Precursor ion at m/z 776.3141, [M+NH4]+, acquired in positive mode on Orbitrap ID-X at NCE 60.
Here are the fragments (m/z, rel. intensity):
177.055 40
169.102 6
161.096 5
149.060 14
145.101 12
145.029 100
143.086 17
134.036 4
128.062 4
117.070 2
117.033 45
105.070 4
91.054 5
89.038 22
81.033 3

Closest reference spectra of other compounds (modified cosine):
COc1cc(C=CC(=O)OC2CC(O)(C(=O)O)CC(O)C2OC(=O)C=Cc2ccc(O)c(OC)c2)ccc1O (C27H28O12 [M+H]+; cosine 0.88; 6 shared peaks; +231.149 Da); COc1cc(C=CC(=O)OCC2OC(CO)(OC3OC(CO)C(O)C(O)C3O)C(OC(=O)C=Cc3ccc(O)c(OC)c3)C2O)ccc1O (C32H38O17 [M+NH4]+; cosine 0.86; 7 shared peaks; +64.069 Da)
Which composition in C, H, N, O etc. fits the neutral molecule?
C38H46O16
Compound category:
Organooxygen compounds / Carbohydrates and carbohydrate conjugates
What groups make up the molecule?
ester; lactone; alcohol; methoxy; glycoside; benzene ring; furan
Write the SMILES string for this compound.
COc1cc(C=CC(=O)OC2CC(OC(C)=O)C(OC(C)=O)C3C2CCC2C(=O)OC(c4ccoc4)CC23C)ccc1OC1OC(CO)C(O)C(O)C1O
